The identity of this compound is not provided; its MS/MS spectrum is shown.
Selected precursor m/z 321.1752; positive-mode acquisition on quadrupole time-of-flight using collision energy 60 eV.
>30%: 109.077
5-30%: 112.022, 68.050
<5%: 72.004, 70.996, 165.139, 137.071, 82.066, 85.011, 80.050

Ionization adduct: [M+H]+. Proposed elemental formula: C16H24N4OS. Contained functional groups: amide; pyrazole; thiazole. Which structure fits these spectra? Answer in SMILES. Cc1csc(CNC(=O)Cc2c(C)nn(CC(C)C)c2C)n1.
